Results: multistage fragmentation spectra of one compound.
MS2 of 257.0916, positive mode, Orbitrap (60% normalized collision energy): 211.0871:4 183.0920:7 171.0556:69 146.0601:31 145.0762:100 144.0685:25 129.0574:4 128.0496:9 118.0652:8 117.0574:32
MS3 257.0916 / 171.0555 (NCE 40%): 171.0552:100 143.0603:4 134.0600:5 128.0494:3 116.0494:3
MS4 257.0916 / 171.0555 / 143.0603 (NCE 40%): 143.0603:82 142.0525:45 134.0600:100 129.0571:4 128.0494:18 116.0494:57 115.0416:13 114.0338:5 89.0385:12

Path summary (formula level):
C14H13N2O3+, minus C4H6O2 gives C10H7N2O+, minus CO gives C9H7N2+
Question: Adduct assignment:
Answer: [M+H]+
Question: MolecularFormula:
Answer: C14H12N2O3
Question: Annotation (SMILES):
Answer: O=C(O)C1CC1C(=O)Nc1ccc2ncccc2c1
